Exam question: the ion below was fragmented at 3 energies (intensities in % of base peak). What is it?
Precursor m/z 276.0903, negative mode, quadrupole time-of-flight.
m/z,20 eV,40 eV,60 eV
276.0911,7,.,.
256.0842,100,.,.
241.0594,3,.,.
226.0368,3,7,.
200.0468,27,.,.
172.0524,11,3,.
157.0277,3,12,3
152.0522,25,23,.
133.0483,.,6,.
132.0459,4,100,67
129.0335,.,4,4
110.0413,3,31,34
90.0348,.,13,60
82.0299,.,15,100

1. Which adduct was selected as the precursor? [M-H]-
2. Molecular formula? C12H12FN5O2
3. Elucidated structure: CC(=O)Nc1ccc(F)c(C(=O)Nc2ncnn2C)c1
